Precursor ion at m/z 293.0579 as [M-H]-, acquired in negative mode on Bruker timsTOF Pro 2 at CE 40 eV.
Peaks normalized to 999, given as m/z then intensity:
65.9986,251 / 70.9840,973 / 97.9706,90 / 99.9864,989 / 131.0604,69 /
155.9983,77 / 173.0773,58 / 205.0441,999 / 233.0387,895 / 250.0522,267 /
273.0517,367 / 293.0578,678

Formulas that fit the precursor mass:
C13H11FN2O5 (-0.1 ppm), C11H13F3N2O2S (+0.7 ppm), C7H17Cl2FN4O3 (-3.4 ppm), C6H14ClF3N6S (+3.6 ppm), C7H13F3N2O7 (-7.9 ppm); 57 CHNOPSFCl formulas within 10 ppm
MolecularFormula:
C11H13F3N2O2S
What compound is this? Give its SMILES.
CC1(C)C(C(F)(F)F)CCN1C(=O)c1csc(=O)[nH]1
